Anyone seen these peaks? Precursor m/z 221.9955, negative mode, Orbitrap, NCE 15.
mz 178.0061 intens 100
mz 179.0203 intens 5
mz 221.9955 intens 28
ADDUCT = [M-H]-
FORMULA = C10H6ClNO3
NEUTRAL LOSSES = CO2 (carbon dioxide) to 178.0061
RDBE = 8
GROUPS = carboxylic acid; benzene ring; pyridine; aryl chloride
NAME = 7-Chlorokynurenic acid
SMILES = O=C(O)c1cc(=O)c2ccc(Cl)cc2[nH]1
